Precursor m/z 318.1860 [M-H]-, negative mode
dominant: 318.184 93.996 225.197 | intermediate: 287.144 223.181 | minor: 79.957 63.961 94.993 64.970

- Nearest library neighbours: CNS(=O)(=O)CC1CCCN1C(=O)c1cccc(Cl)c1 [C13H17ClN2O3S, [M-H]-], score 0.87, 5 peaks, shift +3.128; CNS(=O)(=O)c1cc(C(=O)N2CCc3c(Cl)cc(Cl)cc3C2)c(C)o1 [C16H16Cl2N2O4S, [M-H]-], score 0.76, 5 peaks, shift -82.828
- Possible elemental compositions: C14H29N3O3S (+1.0 ppm), C15H30NO4P (+6.4 ppm), C12H26FN7S (-6.8 ppm), C10H25N9OS (+9.4 ppm); 15 CHNOPSFCl formulas within 10 ppm
- Which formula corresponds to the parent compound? C14H29N3O3S
- Assign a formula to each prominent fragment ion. 287.144 C13H23N2O3S-; 225.197 C13H25N2O-; 93.996 CH4NO2S-
- What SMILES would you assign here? CCC(C)(C)C1CCC(NC(=O)CNS(=O)(=O)NC)CC1
- Instrument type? Bruker timsTOF Pro 2
- CE: stepped 20/40/60 eV
- Collision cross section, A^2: 206.2
